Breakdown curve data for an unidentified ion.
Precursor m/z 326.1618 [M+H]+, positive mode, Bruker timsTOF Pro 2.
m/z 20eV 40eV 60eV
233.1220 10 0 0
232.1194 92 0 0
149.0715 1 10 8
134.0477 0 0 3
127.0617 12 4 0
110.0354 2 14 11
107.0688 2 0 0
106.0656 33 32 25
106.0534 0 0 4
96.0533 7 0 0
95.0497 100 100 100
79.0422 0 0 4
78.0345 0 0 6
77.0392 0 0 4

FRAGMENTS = 232.1194 C11H14N5O+, 149.0715 C8H9N2O+, 127.0617 C4H7N4O+, 110.0354 C4H4N3O+, 106.0656 C7H8N+, 95.0497 C6H7O+
FORMULA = C17H19N5O2
SMILES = Cc1ccc(Cn2nccc2NC(=O)NC(C)c2cccnc2)o1
